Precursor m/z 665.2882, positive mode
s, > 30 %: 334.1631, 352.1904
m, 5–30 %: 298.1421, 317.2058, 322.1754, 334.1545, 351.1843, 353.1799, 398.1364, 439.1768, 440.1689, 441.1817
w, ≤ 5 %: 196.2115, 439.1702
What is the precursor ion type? [2M+H]+. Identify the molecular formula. C15H17FN6O2. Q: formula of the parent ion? C30H35F2N12O4+. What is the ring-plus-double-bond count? 10. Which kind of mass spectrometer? Bruker timsTOF Pro 2. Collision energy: 40 eV. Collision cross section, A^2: 248.6.
